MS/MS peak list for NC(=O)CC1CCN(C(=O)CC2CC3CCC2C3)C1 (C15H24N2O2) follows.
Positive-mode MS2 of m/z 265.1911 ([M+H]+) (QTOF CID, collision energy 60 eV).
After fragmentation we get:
tall at m/z 95.0857 [C7H11+], 112.0761 [C6H10NO+].
medium at m/z 68.0499 [C4H6N+], 79.0554 [C6H7+], 81.0702 [C6H9+], 93.0695 [C7H9+], 95.0498 [C6H7O+], 109.1014 [C8H13+].
